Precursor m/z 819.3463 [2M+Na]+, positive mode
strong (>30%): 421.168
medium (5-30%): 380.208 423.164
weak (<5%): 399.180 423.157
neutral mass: 398.1776
formula: C21H26N4O2S
instrument: Bruker timsTOF Pro 2
collision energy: stepped 20/40/60 eV
ccs: 272.6
